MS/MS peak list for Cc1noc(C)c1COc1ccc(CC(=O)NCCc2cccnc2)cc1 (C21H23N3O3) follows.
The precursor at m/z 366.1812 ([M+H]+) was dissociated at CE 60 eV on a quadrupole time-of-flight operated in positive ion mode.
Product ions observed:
| m/z | rel. int. | ion |
|---|---|---|
| 68.0496 | 11 | C4H6N+ |
| 77.0387 | 6 | C6H5+ |
| 78.0338 | 5 | C5H4N+ |
| 79.0537 | 3 | C6H7+ |
| 91.0543 | 3 | C7H7+ |
| 92.0493 | 3 | C6H6N+ |
| 93.0576 | 43 | C6H7N+ |
| 105.0573 | 3 | C7H7N+ |
| 106.0653 | 100 | C7H8N+ |
| 107.0495 | 30 | C7H7O+ |
| 108.0568 | 6 |  |
| 110.0605 | 10 | C6H8NO+ |
| 121.0765 | 10 | C7H9N2+ |
| 123.0925 | 2 | C7H11N2+ |
| 136.0760 | 6 | C8H10NO+ |
| 149.0717 | 6 | C8H9N2O+ |
Collision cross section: 177.5
